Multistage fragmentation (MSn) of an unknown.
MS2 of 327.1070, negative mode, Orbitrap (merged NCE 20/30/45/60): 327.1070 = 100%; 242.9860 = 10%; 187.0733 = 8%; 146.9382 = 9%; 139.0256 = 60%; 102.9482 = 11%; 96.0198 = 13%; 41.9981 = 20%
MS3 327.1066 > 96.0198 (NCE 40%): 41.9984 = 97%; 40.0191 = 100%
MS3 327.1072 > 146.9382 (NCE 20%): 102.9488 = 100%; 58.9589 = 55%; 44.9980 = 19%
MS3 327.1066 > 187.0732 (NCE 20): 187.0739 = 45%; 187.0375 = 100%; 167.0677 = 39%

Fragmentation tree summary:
C14H14F3N4O2- -(C11H12F3NO)-> C3H2N3O-
C14H14F3N4O2- -(C4H4N4O2)-> C10H10F3-
Precursor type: [M-H]-
Give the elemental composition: C14H15F3N4O2
SMILES: CC(C)(C(=O)NCc1n[nH]c(=O)[nH]1)c1cccc(C(F)(F)F)c1
